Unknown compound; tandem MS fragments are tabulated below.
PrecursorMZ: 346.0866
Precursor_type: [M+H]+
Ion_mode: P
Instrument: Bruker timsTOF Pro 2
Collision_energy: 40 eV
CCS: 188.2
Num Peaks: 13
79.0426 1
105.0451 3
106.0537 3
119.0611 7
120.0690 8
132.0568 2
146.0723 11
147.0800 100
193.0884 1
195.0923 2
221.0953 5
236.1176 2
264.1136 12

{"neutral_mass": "345.0783", "formula": "C16H15N3O4S", "rdbe": "11", "groups": "carboxylic acid, aniline nitrogen, sulfonamide, benzene ring, pyrazole", "smiles": "Cc1cc(S(=O)(=O)Nc2ccc3c(C)n[nH]c3c2)ccc1C(=O)O"}
